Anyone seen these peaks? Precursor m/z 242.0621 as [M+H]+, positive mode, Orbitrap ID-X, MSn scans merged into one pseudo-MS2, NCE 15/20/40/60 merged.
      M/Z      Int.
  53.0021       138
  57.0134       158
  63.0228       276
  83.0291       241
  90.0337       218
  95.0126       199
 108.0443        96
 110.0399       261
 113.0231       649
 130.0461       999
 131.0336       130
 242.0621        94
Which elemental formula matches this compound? C11H9F2NO3
Structural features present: carboxylic acid, amide, benzene ring, aryl fluoride
Propose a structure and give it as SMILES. O=C(O)C1(C(=O)Nc2c(F)cccc2F)CC1
